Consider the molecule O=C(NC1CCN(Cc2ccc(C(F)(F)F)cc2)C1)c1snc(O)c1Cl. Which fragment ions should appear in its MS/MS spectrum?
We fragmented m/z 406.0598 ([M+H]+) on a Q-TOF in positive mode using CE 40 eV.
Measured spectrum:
[159.042,100] = C8H6F3+;[406.061,12] = C16H16ClF3N3O2S+;[228.099,5] = C12H13F3N+;[109.045,4] = C7H6F+
[246.011,3];[161.941,2] = C4HClNO2S+
CCS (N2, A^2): 190.9
